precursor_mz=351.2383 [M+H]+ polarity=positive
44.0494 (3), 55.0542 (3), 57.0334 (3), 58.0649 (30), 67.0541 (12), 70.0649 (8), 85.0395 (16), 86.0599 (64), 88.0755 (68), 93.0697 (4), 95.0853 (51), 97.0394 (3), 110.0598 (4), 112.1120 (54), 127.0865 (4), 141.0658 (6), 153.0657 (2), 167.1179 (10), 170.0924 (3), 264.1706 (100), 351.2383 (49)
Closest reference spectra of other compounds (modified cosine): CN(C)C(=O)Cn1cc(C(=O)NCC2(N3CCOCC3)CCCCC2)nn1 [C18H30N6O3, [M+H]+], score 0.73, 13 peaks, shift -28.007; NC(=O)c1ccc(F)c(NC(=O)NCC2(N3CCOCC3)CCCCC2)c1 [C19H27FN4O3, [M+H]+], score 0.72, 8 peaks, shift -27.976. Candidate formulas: C18H38O2S2 (-0.9 ppm), C16H32F2N4S (-1.6 ppm), C18H30N4O3 (-2.2 ppm), C11H27FN10O2 (+2.2 ppm); 10 CHNOPSFCl formulas within 5 ppm. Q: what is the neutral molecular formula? C18H30N4O3. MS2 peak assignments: 264.1706 C14H22N3O2+, 112.1120 C7H14N+, 95.0853 C7H11+, 88.0755 C4H10NO+, 86.0599 C4H8NO+. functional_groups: tertiary amine, urea, morpholine. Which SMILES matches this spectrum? C(NC(=O)Nc1c(C)noc1CC)C1(N2CCOCC2)CCCCC1. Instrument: Orbitrap ID-X, MSn scans merged into one pseudo-MS2. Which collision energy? stepped or merged NCE 20/30/40/60.
